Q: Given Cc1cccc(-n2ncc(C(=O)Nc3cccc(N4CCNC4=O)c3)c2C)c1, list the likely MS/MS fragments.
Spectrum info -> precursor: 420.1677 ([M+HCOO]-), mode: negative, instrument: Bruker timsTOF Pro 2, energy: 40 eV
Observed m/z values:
- 64.0189,4
- 106.0682,12
- 130.0654,5
- 171.0928,100
- 176.0845,8
- 374.1567,5
- 375.1678,7
CCS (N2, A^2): 208.4
